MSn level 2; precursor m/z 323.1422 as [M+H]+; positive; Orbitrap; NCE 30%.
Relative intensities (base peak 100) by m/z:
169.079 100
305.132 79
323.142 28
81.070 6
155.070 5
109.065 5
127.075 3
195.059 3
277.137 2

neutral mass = 322.1351
precursor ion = C16H23N2O3S+
fragments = 305.132 C16H21N2O2S+; 169.079 C8H13N2S+; 155.070 C8H11O3+; 109.065 C7H9O+; 81.070 C6H9+
neutral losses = H2O (water) to 305.132
formula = C16H22N2O3S
rdbe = 7
groups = carboxylic acid; amide; thiazole
smiles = C1Cc2nc(NC(=O)C3CCCCC3C(=O)O)sc2CC1C
